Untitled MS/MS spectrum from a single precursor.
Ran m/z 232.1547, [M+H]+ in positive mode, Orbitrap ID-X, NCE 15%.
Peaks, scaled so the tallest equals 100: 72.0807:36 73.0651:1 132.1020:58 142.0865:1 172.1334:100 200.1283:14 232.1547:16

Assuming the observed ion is [M+H]+, M is 232.1547 - 1.0073 = 231.1474 Da.
Candidates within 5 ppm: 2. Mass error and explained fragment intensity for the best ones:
C11H21NO4 +1.6 ppm, 100%
C12H17N5 -4.2 ppm, 17%
Discriminating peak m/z 172.1334: C11H21NO4 explains as C9H18NO2+; C12H17N5 has no candidate.
best_formula=C11H21NO4 ppm_error=+1.6 rdbe=2
Assigned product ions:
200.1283 C10H18NO3+, loss of methanol (CH4O)
172.1334 C9H18NO2+, loss of C2H4O2
132.1020 C6H14NO2+, loss of C5H8O2
72.0807 C4H10N+, loss of C7H12O4; valine immonium
So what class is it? Organic acids and derivatives > Carboxylic acids and derivatives > Amino acids, peptides, and analogues
Compound: COC(=O)C(NC(=O)C(O)C(C)C)C(C)C; Formula: C11H21NO4
